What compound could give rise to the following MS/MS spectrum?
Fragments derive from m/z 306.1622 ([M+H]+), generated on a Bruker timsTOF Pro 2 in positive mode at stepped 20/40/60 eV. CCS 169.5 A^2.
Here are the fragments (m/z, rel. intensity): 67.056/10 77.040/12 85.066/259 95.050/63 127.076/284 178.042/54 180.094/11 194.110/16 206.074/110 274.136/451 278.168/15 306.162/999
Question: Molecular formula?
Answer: C16H20FN3O2
Question: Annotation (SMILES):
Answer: CCn1c(NC(=O)C2(CCOC)CC2)nc2cc(F)ccc21
